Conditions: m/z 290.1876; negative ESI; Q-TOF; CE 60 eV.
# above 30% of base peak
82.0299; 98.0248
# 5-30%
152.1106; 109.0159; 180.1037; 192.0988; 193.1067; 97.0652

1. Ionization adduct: [M-H]-
2. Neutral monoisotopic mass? 291.1947
3. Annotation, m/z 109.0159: C5H3NO2-
4. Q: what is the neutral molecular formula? C16H25N3O2
5. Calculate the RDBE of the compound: 6
6. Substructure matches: amide; lactam; nitrile
7. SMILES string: CCC(CC#N)NC(=O)C1CC(=O)N(C2CCCCC2)C1
8. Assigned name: N-(1-cyanobutan-2-yl)-1-cyclohexyl-5-oxopyrrolidine-3-carboxamide
